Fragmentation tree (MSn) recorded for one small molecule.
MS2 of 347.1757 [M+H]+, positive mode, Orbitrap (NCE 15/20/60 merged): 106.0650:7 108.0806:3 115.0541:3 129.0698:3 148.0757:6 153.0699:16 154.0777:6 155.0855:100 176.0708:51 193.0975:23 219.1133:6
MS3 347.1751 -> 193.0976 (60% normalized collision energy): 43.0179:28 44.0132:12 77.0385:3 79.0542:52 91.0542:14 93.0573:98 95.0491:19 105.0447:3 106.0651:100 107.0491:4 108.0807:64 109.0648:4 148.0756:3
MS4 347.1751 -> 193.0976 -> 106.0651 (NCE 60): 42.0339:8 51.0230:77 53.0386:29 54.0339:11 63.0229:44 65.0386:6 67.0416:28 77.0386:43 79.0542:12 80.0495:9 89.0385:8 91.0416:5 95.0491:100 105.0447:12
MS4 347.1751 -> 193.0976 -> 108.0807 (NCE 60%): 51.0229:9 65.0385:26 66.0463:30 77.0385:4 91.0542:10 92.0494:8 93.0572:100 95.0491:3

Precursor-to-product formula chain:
C22H23N2O2+ -(C12H10)-> C10H13N2O2+ -(C3H5NO2)-> C7H8N+
C22H23N2O2+ -(C12H10)-> C10H13N2O2+ -(C3H3NO2)-> C7H10N+
Formula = C22H22N2O2
Smiles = c1(NC(C)=O)ccc(C)c(C(=O)NC(C)c2cccc3ccccc23)c1
Name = PLpro inhibitor
